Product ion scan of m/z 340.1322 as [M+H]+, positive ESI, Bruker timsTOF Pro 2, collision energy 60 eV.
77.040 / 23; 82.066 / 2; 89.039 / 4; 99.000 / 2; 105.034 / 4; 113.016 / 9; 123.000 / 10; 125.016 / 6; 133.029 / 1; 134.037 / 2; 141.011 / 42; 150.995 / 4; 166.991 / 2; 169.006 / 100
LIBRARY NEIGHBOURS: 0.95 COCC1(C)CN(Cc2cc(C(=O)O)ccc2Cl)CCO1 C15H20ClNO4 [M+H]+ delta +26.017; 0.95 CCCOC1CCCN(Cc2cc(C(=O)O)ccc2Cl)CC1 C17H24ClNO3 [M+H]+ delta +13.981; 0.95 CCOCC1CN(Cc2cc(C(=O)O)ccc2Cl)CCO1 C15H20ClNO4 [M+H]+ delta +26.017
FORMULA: C17H22ClNO4
FRAGMENTS: 169.006 C8H6ClO2+; 141.011 C7H6ClO+; 123.000 C7H4Cl+; 113.016 C6H6Cl+; 77.040 C6H5+
SMILES: O=C(O)c1ccc(Cl)c(CN2CCC(OC3CCOC3)CC2)c1
